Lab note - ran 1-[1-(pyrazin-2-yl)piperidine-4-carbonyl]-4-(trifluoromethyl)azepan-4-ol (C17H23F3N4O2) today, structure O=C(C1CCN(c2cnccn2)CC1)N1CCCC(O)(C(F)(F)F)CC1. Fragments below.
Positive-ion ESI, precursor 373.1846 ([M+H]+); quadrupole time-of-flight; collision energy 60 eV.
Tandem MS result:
- +++ (30-100%): 108.056; 134.072
- ++ (5-30%): 79.030; 81.045; 82.066 [C5H8N+]; 107.061 [C6H7N2+]; 145.077; 146.076 [C7H10F2N+]; 160.088; 162.103; 166.085 [C7H11F3N+]; 172.088; 184.095 [C7H13F3NO+]
- + (0-5%): 96.056 [C4H6N3+]; 119.061 [C7H7N2+]; 278.136 [C13H19F3NO2+]
